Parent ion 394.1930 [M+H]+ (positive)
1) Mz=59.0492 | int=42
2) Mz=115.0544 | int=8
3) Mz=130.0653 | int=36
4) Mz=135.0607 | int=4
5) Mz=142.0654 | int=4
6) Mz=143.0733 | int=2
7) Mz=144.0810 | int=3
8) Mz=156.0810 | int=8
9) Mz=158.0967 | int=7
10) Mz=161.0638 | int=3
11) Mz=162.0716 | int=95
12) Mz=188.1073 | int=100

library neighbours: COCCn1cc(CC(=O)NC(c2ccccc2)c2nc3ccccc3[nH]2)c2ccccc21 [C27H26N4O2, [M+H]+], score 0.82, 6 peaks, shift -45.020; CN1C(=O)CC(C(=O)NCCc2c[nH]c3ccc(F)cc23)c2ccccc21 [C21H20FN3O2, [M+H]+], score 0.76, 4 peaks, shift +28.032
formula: C23H24FN3O2
fragments: 188.1073 C12H14NO+, 162.0716 C10H9FN+, 156.0810 C11H10N+, 130.0653 C9H8N+, 59.0492 C3H7O+
diagnostic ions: 130.0653 = indolylmethyl (quinolinium)
smiles: COCCn1cc(CC(=O)NCCc2c[nH]c3ccc(F)cc23)c2ccccc21
instrument: Orbitrap ID-X
collision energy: 60% (normalized)
